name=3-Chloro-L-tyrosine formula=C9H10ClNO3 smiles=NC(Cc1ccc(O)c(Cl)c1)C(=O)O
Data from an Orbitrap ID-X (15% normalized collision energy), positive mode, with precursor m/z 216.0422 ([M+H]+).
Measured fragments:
{"data": {"170.0370": [100, "C8H9ClNO+"],"199.0159": [39, "C9H8ClO3+"],"216.0427": [19, "C9H11ClNO3+"],"157.0053": 12,"181.0054": [10, "C9H6ClO2+"],"153.0104": [3, "C8H6ClO+"]}}
